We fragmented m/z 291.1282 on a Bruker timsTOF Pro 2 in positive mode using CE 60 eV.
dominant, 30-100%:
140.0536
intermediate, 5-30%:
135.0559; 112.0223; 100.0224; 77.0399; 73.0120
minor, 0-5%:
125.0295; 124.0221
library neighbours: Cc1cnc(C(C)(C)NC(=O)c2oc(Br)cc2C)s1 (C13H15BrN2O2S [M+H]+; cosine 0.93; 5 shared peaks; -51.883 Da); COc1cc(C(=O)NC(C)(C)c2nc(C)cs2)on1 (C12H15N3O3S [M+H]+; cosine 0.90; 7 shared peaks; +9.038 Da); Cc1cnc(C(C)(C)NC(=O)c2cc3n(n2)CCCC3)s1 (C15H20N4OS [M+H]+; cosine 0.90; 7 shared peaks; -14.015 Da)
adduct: [M+H]+
formula: C14H18N4OS
smiles: Cc1csc(C(C)(C)NC(=O)c2cc(C3CC3)[nH]n2)n1
name: 5-cyclopropyl-N-[2-(4-methyl-1,3-thiazol-2-yl)propan-2-yl]-1H-pyrazole-3-carboxamide
